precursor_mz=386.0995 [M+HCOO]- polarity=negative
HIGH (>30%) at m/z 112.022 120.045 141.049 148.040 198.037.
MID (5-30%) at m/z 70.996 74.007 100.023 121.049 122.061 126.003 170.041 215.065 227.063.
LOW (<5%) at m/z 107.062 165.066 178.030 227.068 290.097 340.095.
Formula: C15H17F2N3O2S
Fragments: 148.040 C8H6NO2-, 141.049 C6H9N2S-, 120.045 C7H6NO-
Rdbe: 8
Name: 1-{[3-(difluoromethoxy)phenyl]methyl}-3-[(2,4-dimethyl-1,3-thiazol-5-yl)methyl]urea
Smiles: Cc1nc(C)c(CNC(=O)NCc2cccc(OC(F)F)c2)s1
Instrument: Bruker timsTOF Pro 2
Collision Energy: 40 eV
Ccs: 186.9
